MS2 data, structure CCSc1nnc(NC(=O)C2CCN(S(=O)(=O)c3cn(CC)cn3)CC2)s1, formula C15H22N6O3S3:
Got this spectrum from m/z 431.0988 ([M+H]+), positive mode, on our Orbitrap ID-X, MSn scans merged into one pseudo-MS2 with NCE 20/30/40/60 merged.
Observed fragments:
mz,intensity,formula
431.0980,25,C15H23N6O3S3+
270.0906,35,C11H16N3O3S+
242.0957,48,C10H16N3O2S+
188.0486,51,C6H10N3O2S+
177.0327,100,
176.0488,6,C5H10N3O2S+
162.0153,21,C4H8N3S2+
159.0221,9,C5H7N2O2S+
145.0428,8,C5H9N2OS+
133.9839,6,C2H4N3S2+
95.0602,14,C5H7N2+
82.0650,22,C5H8N+
75.0010,15,
67.0540,7,C5H7+
56.0494,30,C3H6N+
43.0291,13,
